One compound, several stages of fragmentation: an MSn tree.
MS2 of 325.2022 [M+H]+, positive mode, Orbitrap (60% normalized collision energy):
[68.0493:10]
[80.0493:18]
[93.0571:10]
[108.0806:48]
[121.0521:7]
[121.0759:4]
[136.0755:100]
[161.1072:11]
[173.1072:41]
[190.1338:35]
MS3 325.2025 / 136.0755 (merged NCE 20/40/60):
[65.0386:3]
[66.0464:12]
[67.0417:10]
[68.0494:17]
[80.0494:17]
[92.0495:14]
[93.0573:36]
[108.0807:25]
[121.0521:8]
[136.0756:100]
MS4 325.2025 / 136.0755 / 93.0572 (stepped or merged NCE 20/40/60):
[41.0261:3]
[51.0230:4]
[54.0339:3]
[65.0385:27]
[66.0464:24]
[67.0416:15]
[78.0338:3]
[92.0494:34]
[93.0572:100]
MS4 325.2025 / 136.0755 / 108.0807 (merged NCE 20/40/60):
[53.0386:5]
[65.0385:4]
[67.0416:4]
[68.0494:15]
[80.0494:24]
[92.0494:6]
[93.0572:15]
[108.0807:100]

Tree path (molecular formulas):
C19H25N4O+, minus C11H15N3 gives C8H10NO+, minus C2H3O gives C6H7N+
C19H25N4O+, minus C11H15N3 gives C8H10NO+, minus CO gives C7H10N+
1. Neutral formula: C19H24N4O
2. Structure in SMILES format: CC(C)c1[nH]ccc1C(=O)N1Cc2ncccc2N2CCCC2C1
